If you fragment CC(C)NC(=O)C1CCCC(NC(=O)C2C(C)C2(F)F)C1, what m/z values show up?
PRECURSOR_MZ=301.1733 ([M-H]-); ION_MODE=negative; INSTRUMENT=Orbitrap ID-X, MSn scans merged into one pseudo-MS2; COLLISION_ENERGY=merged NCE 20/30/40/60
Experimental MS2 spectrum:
301.173 6 <C15H23F2N2O2-> | 281.166 4 <C15H22FN2O2-> | 261.160 9 <C15H21N2O2-> | 253.172 4 <C14H22FN2O-> | 233.165 3 <C14H21N2O-> | 194.118 2 <C11H16NO2-> | 176.108 10 <C11H14NO-> | 124.077 100 <C7H10NO-> | 94.030 6 <C5H4NO-> | 51.023 2 <C4H3-> | 41.998 18 <CNO->
